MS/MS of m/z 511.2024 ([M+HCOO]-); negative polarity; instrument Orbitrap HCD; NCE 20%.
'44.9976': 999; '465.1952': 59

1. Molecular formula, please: C25H30N4O3S
2. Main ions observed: 465.1952 C25H29N4O3S-
3. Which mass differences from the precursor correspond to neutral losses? CH2O2 (formic acid from the adduct) to 465.1952
4. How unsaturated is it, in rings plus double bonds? 13
5. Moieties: amide, sulfonamide, benzene ring, piperidine, pyrazole
6. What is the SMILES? Cc1nn(-c2ccccc2)c(C)c1S(=O)(=O)N1CCC(C(=O)NCCc2ccccc2)CC1
